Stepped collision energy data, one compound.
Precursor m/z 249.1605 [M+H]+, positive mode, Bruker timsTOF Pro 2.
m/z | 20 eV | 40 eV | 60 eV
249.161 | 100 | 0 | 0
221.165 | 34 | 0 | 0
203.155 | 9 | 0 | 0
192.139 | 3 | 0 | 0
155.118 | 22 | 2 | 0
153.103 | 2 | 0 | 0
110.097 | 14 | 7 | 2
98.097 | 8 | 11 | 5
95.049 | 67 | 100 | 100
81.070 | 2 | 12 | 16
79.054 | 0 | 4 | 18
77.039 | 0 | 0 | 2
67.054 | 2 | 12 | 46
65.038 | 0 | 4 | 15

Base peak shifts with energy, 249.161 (C14H21N2O2+) first, then 95.049 (C6H7O+) at the top of the ramp.
1. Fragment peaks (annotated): 221.165 C13H21N2O+, 155.118 C8H15N2O+, 110.097 C7H12N+, 98.097 C6H12N+, 95.049 C6H7O+, 81.070 C6H9+, 79.054 C6H7+, 67.054 C5H7+
2. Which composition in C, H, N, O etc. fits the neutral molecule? C14H20N2O2
3. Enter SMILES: O=C1CN(C(=O)C2=CCCC2)C2CCCCC2N1
